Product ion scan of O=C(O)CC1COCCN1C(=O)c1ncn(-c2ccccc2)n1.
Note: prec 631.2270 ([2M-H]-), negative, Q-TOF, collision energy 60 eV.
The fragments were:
Moderate at m/z 117.046, 271.120, 315.109.
Major at m/z 144.057.
Collision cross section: 237.6
